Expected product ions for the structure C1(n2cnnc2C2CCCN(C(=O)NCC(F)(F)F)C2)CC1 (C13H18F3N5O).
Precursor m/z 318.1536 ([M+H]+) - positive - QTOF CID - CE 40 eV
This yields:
Abundant (above 30% of base peak): 219.125
Less abundant (5-30%): 193.146 176.119 164.119 136.088 134.072 122.072
Low abundance (below 5%): 202.098 190.099 179.094 174.104 162.103 162.067 148.088 120.056 108.056
CCS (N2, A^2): 165.4
